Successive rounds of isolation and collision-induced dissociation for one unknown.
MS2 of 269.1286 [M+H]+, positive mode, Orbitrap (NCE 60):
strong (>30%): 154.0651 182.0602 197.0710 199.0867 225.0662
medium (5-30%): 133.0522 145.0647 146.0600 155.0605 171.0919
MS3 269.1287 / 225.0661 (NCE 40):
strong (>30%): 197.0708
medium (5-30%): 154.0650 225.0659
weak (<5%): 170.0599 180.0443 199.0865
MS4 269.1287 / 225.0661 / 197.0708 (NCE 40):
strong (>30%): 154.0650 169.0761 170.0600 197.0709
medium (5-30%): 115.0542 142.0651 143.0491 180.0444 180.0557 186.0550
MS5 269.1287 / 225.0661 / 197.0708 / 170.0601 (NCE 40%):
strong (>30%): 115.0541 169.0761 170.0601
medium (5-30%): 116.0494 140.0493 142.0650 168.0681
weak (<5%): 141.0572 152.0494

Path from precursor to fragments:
C16H17N2O2+, minus C3H8 gives C13H9N2O2+, minus CO gives C12H9N2O+, minus CHN gives C11H8NO+
1. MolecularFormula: C16H16N2O2
2. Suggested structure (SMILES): O(c1ccccc1-c1cnc2c(c1)CC(=O)N2)C(C)C
